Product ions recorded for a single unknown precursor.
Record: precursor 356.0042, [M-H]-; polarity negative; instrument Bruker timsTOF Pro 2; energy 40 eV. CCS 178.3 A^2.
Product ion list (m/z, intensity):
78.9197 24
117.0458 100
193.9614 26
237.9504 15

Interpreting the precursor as [M-H]- gives M = 356.0042 + 1.0073, i.e. 357.0115 Da.
Elemental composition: C16H12BrN3O2, +0.5 ppm, RDBE 12.
The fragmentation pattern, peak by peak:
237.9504 C9H5BrNO2-, loss of C7H6N2
193.9614 C8H5BrN-, loss of C8H6N2O2
117.0458 C7H5N2-, loss of C9H6BrNO2
78.9197 Br-, loss of C16H11N3O2; bromide
Substructure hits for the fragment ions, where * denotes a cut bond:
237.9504 *C(=O)CNC(=O)c1cccc(Br)c1
117.0458 *Nc1cccc(C#N)c1
What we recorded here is 2-[(3-bromophenyl)formamido]-N-(3-cyanophenyl)acetamide, with formula C16H12BrN3O2 and SMILES N#Cc1cccc(NC(=O)CNC(=O)c2cccc(Br)c2)c1.
